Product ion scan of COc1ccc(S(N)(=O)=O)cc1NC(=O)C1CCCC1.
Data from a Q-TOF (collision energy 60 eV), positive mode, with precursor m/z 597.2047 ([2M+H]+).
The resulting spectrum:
strong (>30%): 122.0610 218.1182
medium (5-30%): 69.0707 95.0497 186.0221 282.0796
weak (<5%): 97.0643 150.0550
Collision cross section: 230.4
